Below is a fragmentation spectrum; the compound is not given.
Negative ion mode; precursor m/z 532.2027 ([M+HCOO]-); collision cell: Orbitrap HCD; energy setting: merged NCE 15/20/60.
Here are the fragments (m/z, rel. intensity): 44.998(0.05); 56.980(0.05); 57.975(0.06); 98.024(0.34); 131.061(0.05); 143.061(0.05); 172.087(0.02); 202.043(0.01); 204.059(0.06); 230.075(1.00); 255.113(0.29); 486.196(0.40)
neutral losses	CH2O2 (formic acid from the adduct) to 486.196
formula	C27H29N5O2S
smiles	Cc1ccc2[nH]cc(CCNC(=O)CCC(=O)N3CCSc4c3c(C)nn4-c3ccccc3)c2c1
